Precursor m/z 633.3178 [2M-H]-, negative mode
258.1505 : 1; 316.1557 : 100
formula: C18H23NO4
fragments: 316.1557 C18H22NO4-
smiles: Cc1cc(OCC(=O)O)ccc1NC(=O)CC1CC2CCC1C2
name: 2-[4-(2-{bicyclo[2.2.1]heptan-2-yl}acetamido)-3-methylphenoxy]acetic acid
instrument: Bruker timsTOF Pro 2
collision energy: 20 eV
ccs: 254.6
